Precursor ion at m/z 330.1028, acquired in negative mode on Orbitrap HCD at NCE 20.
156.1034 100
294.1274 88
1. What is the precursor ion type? [M+Cl]-
2. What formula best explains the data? C14H18FN3O3
3. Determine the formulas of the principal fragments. 294.1274 C14H17FN3O3-; 156.1034 C8H14NO2-
4. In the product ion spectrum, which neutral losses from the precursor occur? ClH (hydrogen chloride) to 294.1274
5. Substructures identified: carboxylic acid; urea; pyridine; piperidine; aryl fluoride
6. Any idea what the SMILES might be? O=C(O)CCC1CCCN(C(=O)Nc2cncc(F)c2)C1
